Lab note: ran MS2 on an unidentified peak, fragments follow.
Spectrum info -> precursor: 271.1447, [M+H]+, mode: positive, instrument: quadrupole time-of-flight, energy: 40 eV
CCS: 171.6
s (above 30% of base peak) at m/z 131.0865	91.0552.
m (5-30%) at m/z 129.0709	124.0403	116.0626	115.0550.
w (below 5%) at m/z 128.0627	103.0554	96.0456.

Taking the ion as [M+H]+, the neutral mass is 271.1447 - 1.0073 = 270.1374 Da.
10 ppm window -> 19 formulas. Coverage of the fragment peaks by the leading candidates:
C13H19FN2O3 -2.0 ppm, 84%
C16H18N2O2 +2.2 ppm, 100%
C14H23O3P -3.9 ppm, 76%
C9H15FN8O +7.9 ppm, 94%
The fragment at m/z 124.0403 argues against C9H15FN8O, since only C16H18N2O2 gives a fit, namely C6H6NO2+.
Best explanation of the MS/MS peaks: C16H18N2O2 (+2.2 ppm, RDBE 9).
Which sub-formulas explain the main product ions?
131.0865 C10H11+, loss of C6H8N2O2
129.0709 C10H9+, loss of C6H10N2O2
116.0626 C9H8+, loss of C7H11N2O2
115.0550 C9H7+, loss of C7H12N2O2
91.0552 C7H7+, loss of C9H12N2O2; benzyl/tropylium
Answer: C16H18N2O2, c1(CC)nc(C(=O)NC2CC(c3ccccc3)C2)co1
Record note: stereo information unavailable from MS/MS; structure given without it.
